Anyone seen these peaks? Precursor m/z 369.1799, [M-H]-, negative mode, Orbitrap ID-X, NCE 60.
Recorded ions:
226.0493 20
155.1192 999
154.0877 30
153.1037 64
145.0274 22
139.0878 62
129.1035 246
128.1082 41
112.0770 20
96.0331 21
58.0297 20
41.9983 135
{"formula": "C19H25F3N2O2", "smiles": "FC(F)(F)c1ccc(C2CC(NC(=O)C(NC(C)=O)C(C)CC)C2)cc1"}
